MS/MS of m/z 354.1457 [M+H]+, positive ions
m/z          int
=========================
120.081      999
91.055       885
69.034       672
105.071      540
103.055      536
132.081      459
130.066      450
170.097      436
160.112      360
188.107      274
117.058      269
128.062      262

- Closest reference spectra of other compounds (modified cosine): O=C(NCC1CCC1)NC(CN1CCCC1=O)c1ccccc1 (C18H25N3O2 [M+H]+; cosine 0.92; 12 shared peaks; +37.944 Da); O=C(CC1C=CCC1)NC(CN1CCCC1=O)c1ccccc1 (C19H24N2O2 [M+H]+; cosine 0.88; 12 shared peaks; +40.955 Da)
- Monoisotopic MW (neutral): 353.1376
- Formula: C19H19N3O4
- Interpreted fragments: 120.081 C8H10N+; 105.071 C8H9+; 103.055 C8H7+; 91.055 C7H7+; 69.034 C4H5O+
- Inferred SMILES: O=C(O)c1cccc(C(=O)NC(CN2CCCC2=O)c2ccccc2)n1
- Instrument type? Bruker timsTOF Pro 2
- CE: 60 eV
- CCS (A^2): 183.3
